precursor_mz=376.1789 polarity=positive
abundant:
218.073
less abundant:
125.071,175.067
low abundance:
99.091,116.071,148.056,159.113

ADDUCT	[M+H]+
FORMULA	C18H22FN5O3
FRAGMENTS	218.073 C11H9FN3O+; 175.067 C10H8FN2+; 159.113 C7H15N2O2+; 125.071 C6H9N2O+
SMILES	COCC(=O)N1CCN(C(=O)NCc2ccc(-n3ccnc3)c(F)c2)CC1
INSTRUMENT	Bruker timsTOF Pro 2
COLLISION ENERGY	40 eV
CCS	176.9
